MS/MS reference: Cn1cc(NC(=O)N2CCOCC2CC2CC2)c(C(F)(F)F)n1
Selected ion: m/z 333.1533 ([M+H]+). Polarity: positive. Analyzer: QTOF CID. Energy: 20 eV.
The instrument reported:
86.0603 ... 35; 142.1231 ... 9; 235.0803 ... 3; 237.0787 ... 9; 257.0851 ... 52; 277.0909 ... 62; 313.1474 ... 12; 333.1540 ... 100
